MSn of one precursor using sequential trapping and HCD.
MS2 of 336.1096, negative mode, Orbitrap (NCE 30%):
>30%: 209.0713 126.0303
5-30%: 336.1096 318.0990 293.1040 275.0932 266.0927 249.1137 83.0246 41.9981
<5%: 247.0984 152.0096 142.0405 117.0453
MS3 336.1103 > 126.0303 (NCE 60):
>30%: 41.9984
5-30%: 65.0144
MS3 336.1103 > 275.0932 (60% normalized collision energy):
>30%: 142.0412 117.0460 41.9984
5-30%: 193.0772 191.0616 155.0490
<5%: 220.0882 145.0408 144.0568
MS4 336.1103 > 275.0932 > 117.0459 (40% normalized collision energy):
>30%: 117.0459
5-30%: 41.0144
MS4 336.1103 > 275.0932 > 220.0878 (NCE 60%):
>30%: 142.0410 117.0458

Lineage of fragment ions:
C17H14N5O3- -(C13H10N2O)-> C4H4N3O2-
C17H14N5O3- -(CH3NO2)-> C16H11N4O- -(C9H6N2O)-> C7H5N2-
C17H14N5O3- -(CH3NO2)-> C16H11N4O- -(C2HNO)-> C14H10N3-
{"adduct": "[M-H]-", "formula": "C17H15N5O3", "smiles": "c1(Nc2ccccc2NC(=O)c2[nH]c(=O)[nH]c(=O)c2N)ccccc1"}
